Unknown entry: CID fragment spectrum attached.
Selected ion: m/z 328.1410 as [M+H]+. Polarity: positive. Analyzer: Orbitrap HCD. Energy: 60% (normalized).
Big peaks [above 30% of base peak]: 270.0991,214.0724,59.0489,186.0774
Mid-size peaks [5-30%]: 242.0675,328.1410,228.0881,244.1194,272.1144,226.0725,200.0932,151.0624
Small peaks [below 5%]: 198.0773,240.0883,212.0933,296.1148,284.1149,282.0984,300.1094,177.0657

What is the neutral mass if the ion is [M+H]+? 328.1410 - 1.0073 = 327.1337 Da.
20 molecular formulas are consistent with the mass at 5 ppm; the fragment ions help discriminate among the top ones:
C8H19ClFN9O2 +0.9 ppm, 86%
C16H17N5O3 +1.8 ppm, 100%
C12H22FNO8 +2.4 ppm, 98%
C12H21F3N3O2P +4.2 ppm, 99%
Fragment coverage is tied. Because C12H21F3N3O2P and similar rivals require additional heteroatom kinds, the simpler C16H17N5O3 is chosen (+1.8 ppm; RDBE 11).
Interpretation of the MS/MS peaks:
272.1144 C13H14N5O2+, loss of C3H4O
270.0991 C13H12N5O2+, loss of C3H6O
242.0675 C11H8N5O2+, loss of C5H10O
228.0881 C11H10N5O+, loss of C5H8O2
226.0725 C11H8N5O+, loss of C5H10O2
214.0724 C10H8N5O+, loss of C6H10O2
59.0489 C3H7O+, loss of C13H11N5O2
Fragments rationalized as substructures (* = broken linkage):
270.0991 *n1cnc2c(Nc3ccc4c(c3)OCCO4)ncnc21
59.0489 *CCOC
Record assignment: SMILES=COCCn1cnc2c(Nc3ccc4c(c3)OCCO4)ncnc21; formula=C16H17N5O3
